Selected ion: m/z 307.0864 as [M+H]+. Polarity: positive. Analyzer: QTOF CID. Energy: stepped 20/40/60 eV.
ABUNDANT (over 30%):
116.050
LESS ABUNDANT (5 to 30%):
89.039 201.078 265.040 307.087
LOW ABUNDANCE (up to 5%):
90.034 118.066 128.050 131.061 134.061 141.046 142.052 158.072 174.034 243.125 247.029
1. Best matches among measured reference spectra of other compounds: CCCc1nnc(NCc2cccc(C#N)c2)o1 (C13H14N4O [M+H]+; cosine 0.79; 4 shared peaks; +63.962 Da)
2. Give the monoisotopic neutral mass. 306.0787
3. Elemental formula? C13H14N4O3S
4. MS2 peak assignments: 265.040 C10H9N4O3S+, 116.050 C8H6N+, 89.039 C7H5+
5. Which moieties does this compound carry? sulfone, nitrile, benzene ring
6. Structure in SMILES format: CCCn1c(O)nnc1S(=O)(=O)Cc1ccccc1C#N
